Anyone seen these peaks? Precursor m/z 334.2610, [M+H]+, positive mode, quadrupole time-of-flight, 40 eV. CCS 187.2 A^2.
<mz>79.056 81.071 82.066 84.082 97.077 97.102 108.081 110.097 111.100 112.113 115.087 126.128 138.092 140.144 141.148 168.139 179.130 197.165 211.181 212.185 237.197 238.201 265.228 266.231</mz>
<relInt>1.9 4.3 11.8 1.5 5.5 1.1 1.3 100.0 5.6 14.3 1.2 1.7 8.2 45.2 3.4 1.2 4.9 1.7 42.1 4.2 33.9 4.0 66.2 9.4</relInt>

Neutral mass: 333.2529
Which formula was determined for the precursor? C18H32N5O+
Product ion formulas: 265.228 C16H29N2O+, 140.144 C9H18N+, 110.097 C7H12N+
m/z 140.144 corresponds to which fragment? C9H18N+
Based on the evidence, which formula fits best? C18H31N5O
Calc. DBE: 6
Present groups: amide, tertiary amine
Structure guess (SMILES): CN(CC1CCCCC1)C(=O)CN1CCCC(n2ccnn2)CC1
